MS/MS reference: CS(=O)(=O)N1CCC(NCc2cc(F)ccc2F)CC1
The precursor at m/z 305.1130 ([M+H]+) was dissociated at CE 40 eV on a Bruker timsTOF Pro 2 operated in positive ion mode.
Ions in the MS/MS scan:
m/z 82.0653 intensité 44 (C5H8N+)
m/z 83.0736 intensité 75 (C5H9N+)
m/z 84.0810 intensité 931 (C5H10N+)
m/z 108.0116 intensité 213 (C2H6NO2S+)
m/z 127.0360 intensité 999 (C7H5F2+)
m/z 162.0593 intensité 258 (C6H12NO2S+)
Collision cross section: 163.7
